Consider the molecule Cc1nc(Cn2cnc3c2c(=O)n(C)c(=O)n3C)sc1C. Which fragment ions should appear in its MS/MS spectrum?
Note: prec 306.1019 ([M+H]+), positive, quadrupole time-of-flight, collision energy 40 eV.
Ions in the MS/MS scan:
mz	126.0377	86.0189	85.0113	70.9955	193.0724
height	100	16	5	3	2
ion	C6H8NS+	-	-	-	C8H9N4O2+
CCS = 167.1
